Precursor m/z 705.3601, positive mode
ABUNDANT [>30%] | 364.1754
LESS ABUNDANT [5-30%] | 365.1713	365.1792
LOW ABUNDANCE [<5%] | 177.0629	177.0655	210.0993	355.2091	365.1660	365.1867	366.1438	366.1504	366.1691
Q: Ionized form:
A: [2M+Na]+
Q: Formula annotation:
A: C18H23N5O2
Q: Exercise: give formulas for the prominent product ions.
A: 364.1754 C18H23N5NaO2+
Q: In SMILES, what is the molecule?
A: CC(NC(=O)NC1C(=O)NCCC1C)c1ccccc1-n1cccn1
Q: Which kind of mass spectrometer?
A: Bruker timsTOF Pro 2
Q: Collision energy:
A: 40 eV
Q: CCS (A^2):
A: 257.6
